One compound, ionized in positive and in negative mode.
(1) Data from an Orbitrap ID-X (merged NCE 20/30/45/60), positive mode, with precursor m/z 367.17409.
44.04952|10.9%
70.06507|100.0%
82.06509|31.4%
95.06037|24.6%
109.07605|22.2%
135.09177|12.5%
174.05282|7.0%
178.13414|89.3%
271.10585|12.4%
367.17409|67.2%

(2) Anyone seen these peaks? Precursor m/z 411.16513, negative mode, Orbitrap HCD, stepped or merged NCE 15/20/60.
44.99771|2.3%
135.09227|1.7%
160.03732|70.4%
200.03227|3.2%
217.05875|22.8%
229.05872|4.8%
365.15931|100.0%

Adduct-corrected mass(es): 366.1668 from 367.17409 as [M+H]+, 366.1669 from 411.16513 as [M+HCOO]-.
Q: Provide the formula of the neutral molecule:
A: C18H21F3N4O
Q: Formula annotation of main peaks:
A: from the [M+HCOO]- precursor, 365.15931 C18H20F3N4O-, 160.03732 C7H5F3N-
Q: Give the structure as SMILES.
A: N1(CC(=O)Nc2cccc(C(F)(F)F)c2)CCCC(c2ccnn2C)C1
